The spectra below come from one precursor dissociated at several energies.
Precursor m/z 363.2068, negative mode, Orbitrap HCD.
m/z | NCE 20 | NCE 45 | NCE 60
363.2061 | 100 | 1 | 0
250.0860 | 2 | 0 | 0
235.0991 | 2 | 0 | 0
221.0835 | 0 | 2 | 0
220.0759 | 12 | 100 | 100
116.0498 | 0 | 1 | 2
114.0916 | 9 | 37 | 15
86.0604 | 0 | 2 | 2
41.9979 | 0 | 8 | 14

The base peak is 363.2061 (C23H27N2O2-) when the collision energy is low and 220.0759 (C15H10NO-) when it is high.
{"adduct": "[M-H]-", "fragments": "220.0759 C15H10NO-; 114.0916 C6H12NO-; 41.9979 CNO-", "formula": "C23H28N2O2", "smiles": "COc1ccc(C(CNC(=O)C(CC)CC)c2c[nH]c3ccccc23)cc1"}
